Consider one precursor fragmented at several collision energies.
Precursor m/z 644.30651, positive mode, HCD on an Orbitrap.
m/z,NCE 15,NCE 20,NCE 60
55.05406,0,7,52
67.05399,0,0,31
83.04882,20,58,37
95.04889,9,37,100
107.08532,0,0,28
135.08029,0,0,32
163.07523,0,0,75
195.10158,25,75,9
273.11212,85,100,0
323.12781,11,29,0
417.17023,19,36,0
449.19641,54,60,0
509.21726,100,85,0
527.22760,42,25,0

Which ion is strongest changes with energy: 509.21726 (C29H33O8+) at the low end, 95.04889 (C6H7O+) at the high end.
ADDUCT	[M+NH4]+
FORMULA	C34H42O11
CLASS	Triterpenoids
SMILES	CC=C(C)C(=O)OC1C2(O)CC3=C4CC(=O)OC(c5ccoc5)C4(C)CCC3C(C)(C2=O)C(C(OC(C)=O)C(=O)OC)C1(C)C
